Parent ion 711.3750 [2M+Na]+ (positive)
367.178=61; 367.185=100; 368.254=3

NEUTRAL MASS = 344.1911
FORMULA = C17H26F2N2O3
PRECURSOR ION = C34H52F4N4NaO6+
INSTRUMENT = Bruker timsTOF Pro 2
COLLISION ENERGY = 20 eV
